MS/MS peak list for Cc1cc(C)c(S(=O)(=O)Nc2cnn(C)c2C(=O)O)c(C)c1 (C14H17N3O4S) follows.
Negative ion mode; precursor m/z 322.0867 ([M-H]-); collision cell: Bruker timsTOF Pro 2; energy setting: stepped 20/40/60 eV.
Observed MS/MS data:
MZ=119.087|INT=82
MZ=159.011|INT=29
MZ=183.048|INT=148
MZ=278.097|INT=999
MZ=322.086|INT=80
